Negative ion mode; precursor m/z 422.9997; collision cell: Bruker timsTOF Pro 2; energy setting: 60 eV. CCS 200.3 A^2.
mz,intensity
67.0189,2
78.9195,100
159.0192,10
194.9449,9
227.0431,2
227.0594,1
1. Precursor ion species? [M-H]-
2. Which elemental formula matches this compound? C20H13BrN2O4
3. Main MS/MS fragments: 194.9449 C8H4BrO-, 159.0192 C8H3N2O2-, 78.9195 Br-
4. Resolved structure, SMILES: O=C(Nc1cccc(NC(=O)c2cc3cccc(Br)c3o2)c1)c1ccco1
5. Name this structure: 7-bromo-N-[3-(furan-2-amido)phenyl]-1-benzofuran-2-carboxamide
